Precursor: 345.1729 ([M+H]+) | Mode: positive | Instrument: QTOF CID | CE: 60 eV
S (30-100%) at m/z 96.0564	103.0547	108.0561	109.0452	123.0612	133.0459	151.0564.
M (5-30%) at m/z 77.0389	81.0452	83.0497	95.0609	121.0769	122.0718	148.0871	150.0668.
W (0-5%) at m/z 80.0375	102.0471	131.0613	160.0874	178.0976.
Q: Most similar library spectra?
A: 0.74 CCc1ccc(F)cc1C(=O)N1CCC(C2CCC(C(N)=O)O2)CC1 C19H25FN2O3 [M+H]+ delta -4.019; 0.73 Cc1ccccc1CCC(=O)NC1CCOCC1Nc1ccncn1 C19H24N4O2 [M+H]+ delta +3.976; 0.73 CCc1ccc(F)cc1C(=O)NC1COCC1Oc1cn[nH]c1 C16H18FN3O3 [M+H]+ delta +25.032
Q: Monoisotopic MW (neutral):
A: 344.1649
Q: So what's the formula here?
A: C18H21FN4O2
Q: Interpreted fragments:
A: 151.0564 C9H8FO+, 133.0459 C9H6F+, 109.0452 C7H6F+, 108.0561 C5H6N3+, 103.0547 C8H7+
Q: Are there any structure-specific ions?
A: 109.0452 = fluorobenzyl; 77.0389 = phenyl
Q: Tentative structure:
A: CCc1ccc(F)cc1C(=O)NC1CCOCC1Nc1ccncn1
